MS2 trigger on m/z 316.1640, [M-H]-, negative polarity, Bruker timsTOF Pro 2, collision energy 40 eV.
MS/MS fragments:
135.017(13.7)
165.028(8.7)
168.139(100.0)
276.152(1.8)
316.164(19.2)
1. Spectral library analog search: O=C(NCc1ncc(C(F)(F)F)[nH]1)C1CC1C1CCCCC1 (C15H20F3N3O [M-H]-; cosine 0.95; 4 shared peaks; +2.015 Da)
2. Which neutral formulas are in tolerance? C15H22F3N3O (-0.7 ppm), C12H23F4N3O2 (-4.3 ppm), C9H25ClFN7O2 (-9.3 ppm), C12H26ClF2N3O2 (+9.8 ppm); 22 CHNOPSFCl formulas within 10 ppm
3. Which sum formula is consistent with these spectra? C15H22F3N3O
4. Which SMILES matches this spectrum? CC1CCC(C)(C(=O)NCc2nc(C(F)(F)F)c[nH]2)C1(C)C
